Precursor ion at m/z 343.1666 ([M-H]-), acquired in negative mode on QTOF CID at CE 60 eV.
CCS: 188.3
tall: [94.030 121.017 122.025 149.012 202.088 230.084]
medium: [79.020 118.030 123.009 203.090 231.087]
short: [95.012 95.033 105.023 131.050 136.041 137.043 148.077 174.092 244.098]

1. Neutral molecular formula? C19H24N2O4
2. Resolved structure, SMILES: COc1ccc(NC(=O)C2C3CCCC32)cc1OCC(=O)NC1CC1
3. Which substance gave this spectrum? N-{3-[(cyclopropylcarbamoyl)methoxy]-4-methoxyphenyl}bicyclo[3.1.0]hexane-6-carboxamide
